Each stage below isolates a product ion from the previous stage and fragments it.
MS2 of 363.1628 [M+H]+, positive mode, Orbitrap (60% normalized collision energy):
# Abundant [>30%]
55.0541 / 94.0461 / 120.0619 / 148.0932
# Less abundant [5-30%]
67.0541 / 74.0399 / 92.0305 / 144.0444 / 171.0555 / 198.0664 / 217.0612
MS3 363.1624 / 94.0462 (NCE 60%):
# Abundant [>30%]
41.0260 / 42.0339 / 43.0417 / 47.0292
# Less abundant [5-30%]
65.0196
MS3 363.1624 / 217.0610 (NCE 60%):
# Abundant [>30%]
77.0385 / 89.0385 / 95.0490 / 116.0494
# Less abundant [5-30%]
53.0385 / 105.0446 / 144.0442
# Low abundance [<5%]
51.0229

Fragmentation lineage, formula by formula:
C18H21F2N4O2+, minus C15H15N3O2 gives C3H6F2N+
Elemental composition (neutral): C18H20F2N4O2. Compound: N-[1-(2,2-difluoroethyl)piperidin-4-yl]-5-phenoxypyrazine-2-carboxamide. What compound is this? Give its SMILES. O=C(NC1CCN(CC(F)F)CC1)c1cnc(Oc2ccccc2)cn1.
